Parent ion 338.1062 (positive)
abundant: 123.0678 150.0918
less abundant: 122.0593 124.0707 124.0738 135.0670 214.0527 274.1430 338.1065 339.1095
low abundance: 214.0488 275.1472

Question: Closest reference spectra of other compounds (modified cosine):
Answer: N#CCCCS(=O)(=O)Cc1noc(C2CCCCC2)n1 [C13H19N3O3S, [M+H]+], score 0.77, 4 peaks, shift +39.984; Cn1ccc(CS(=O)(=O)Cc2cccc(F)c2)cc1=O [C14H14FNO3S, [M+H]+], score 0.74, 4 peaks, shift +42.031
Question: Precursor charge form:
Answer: [M+H]+
Question: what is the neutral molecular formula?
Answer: C16H19NO5S
Question: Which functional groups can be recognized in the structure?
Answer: phenol, methoxy, aniline nitrogen, sulfonamide, benzene ring
Question: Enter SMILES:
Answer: S(=O)(=O)(CCOc1ccc(OC)cc1)N(C)c1ccc(O)cc1
Question: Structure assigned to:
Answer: N-(4-hydroxyphenyl)-2-(4-methoxyphenoxy)-N-methylethane-1-sulfonamide
Question: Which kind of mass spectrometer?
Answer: Bruker timsTOF Pro 2
Question: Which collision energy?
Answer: 20 eV
Question: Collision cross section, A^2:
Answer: 174.4
